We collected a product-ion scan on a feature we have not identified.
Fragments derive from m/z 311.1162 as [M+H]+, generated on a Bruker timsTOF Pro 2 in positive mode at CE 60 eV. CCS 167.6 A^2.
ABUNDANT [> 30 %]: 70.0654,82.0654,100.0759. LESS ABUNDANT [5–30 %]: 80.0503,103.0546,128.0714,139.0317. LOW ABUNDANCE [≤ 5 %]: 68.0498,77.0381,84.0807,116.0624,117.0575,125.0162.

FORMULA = C15H19ClN2O3
SMILES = O=C(CN1CCCC1C(=O)O)NCCc1ccc(Cl)cc1
